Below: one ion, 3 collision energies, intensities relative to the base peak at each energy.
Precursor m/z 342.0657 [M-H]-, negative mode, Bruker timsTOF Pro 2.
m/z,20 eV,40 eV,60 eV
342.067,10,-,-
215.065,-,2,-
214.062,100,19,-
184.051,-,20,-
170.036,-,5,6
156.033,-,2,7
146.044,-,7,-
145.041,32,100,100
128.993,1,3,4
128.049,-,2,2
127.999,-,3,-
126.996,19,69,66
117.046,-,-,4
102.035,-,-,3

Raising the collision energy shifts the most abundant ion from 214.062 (C11H8N3O2-) to 145.041 (C8H5N2O-).
formula: C17H14ClN3O3
smiles: O=C(NCCOc1ccc(Cl)cc1)c1n[nH]c(=O)c2ccccc12
